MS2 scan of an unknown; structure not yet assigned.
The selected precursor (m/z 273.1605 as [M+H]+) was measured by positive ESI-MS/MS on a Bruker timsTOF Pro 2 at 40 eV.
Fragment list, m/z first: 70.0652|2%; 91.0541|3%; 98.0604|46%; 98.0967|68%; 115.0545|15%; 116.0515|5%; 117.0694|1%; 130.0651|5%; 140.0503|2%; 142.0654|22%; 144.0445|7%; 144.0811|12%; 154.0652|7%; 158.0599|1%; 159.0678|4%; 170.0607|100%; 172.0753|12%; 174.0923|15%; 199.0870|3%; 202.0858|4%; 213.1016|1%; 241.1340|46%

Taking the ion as [M+H]+, the neutral mass is 273.1605 - 1.0073 = 272.1532 Da.
14 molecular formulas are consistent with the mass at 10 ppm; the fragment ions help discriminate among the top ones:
C7H22FN6O2P +2.3 ppm, 80%
C16H20N2O2 +2.7 ppm, 99%
C9H17FN8O +8.4 ppm, 93%
Fragment-based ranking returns C16H20N2O2; error = +2.7 ppm, RDBE = 8.
Explained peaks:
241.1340 C15H17N2O+, loss of methanol (CH4O)
174.0923 C11H12NO+, loss of C5H9NO
170.0607 C11H8NO+, loss of C5H13NO
144.0811 C10H10N+, loss of C6H11NO2
142.0654 C10H8N+, loss of C6H13NO2
115.0545 C9H7+, loss of C7H14N2O2
98.0604 C5H8NO+, loss of C11H13NO
Fragmentation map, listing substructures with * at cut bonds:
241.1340 *CCn1c(C(=O)N2CCCC2)cc2ccccc21
174.0923 *c1cc2ccccc2n1CCOC
170.0607 *CCn1c(C(*)=O)cc2ccccc21
144.0811 *CCn1c(*)cc2ccccc21
Final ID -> COCCn1c(C(=O)N2CCCC2)cc2ccccc21 | C16H20N2O2
